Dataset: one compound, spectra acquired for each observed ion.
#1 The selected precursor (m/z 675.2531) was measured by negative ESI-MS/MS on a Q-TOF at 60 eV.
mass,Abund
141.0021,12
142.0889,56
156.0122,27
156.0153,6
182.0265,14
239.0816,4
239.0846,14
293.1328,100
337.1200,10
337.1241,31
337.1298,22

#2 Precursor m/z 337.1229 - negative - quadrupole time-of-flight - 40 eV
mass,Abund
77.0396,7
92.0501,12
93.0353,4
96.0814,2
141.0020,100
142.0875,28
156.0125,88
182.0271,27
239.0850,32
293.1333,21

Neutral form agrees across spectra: 338.1302 from 675.2531 as [2M-H]-, 338.1302 from 337.1229 as [M-H]-.
Formula: C16H22N2O4S
Fragments: from the [2M-H]- precursor, 293.1328 C15H21N2O2S-, 239.0846 C11H15N2O2S-, 182.0265 C8H8NO2S-, 156.0122 C6H6NO2S-, 142.0889 C7H12NO2-
Smiles: O=C(O)C1(CN2CCCN(S(=O)(=O)c3ccccc3)CC2)CC1
Name: 1-{[4-(benzenesulfonyl)-1,4-diazepan-1-yl]methyl}cyclopropane-1-carboxylic acid
